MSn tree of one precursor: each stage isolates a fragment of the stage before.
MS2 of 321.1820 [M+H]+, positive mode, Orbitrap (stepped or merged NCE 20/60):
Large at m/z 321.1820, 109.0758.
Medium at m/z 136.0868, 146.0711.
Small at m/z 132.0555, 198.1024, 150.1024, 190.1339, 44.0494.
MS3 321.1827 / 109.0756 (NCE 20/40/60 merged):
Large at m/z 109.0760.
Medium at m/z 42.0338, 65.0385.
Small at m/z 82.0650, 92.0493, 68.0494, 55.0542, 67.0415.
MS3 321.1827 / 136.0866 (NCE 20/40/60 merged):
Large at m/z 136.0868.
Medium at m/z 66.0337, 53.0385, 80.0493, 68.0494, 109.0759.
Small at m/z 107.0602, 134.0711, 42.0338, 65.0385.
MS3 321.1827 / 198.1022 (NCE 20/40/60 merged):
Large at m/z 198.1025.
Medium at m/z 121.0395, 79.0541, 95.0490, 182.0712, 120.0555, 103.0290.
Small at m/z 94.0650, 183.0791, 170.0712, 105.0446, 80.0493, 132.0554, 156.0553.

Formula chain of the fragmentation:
C18H21N6+, minus C12H12N4 gives C6H9N2+
C18H21N6+, minus C11H11N3 gives C7H10N3+
C18H21N6+, minus C6H9N3 gives C12H12N3+
{"formula": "C18H20N6", "smiles": "Cc1ncnc(N2CC3CN(c4cccc(C#N)n4)CC3C2)c1C"}
